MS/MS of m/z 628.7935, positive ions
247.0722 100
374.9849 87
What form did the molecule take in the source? [M+H]+. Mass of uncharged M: 627.7853. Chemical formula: C12H11I3N2O4. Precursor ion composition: C12H12I3N2O4+. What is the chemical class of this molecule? Benzenoids > Benzene and substituted derivatives > Benzoic acids and derivatives. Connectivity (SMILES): CC(=O)Nc1c(I)c(C(=O)O)c(I)c(N(C)C(C)=O)c1I. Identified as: Metrizoic acid. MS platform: Orbitrap ID-X. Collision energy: 20% (normalized).
